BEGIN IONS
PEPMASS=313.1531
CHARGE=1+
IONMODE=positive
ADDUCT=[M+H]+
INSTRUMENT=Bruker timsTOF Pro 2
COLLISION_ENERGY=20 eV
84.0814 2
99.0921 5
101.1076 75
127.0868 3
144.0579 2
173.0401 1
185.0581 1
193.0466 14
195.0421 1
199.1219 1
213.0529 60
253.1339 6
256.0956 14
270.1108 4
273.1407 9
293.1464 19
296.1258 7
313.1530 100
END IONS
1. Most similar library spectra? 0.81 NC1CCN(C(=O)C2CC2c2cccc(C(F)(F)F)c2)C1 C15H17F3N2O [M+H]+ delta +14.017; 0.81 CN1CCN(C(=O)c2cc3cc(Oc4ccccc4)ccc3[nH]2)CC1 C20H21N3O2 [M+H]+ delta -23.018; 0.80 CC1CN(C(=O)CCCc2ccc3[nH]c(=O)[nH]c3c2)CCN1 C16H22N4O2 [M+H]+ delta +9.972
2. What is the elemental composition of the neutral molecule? C16H19F3N2O
3. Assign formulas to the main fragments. 293.1464 C16H19F2N2O+; 213.0529 C11H8F3O+; 101.1076 C5H13N2+
4. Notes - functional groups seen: amide, secondary amine, benzene ring, piperazine, trifluoromethyl
5. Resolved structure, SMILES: N1CCN(C(=O)C2CC2c2ccccc2C(F)(F)F)C(C)C1
